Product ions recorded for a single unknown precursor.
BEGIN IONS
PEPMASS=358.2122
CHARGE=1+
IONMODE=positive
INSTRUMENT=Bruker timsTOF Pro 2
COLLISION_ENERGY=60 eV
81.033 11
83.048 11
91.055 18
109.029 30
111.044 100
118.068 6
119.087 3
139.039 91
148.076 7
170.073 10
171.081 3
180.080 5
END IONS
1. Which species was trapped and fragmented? [M+H]+
2. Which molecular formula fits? C20H27N3O3
3. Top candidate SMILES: COCc1ccc(C(=O)NCc2ccc(CN3CCN(C)CC3)cc2)o1
